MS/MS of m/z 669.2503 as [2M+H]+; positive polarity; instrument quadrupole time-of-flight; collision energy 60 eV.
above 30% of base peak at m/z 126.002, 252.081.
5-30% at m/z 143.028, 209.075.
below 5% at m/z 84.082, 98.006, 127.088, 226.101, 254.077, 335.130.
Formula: C14H18N6O2S
Major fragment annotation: 209.075 C10H13N2OS+; 143.028 C5H7N2OS+; 126.002 C5H4NOS+
Structure, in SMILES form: Cc1ncsc1C(=O)NC1CCN(C(=O)Nc2cn[nH]c2)CC1
